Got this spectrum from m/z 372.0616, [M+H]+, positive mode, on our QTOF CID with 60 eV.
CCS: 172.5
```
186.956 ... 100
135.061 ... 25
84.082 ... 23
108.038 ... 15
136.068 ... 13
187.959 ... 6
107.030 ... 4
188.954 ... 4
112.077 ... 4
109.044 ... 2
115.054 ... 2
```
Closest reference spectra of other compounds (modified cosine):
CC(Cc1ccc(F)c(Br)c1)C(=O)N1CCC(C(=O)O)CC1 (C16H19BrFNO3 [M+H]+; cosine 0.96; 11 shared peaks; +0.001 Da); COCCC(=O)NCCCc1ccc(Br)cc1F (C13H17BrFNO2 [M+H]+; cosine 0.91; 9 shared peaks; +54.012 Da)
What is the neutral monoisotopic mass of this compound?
371.0532
Molecular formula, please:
C16H19BrFNO3
Precursor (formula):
C16H20BrFNO3+
Assign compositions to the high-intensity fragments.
186.956 C7H5BrF+, 135.061 C9H8F+, 84.082 C5H10N+
Functional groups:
carboxylic acid, amide, benzene ring, pyrrolidine, aryl fluoride, aryl bromide
Proposed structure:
CC(Cc1ccc(F)c(Br)c1)C(=O)N1CCC(C)(C(=O)O)C1
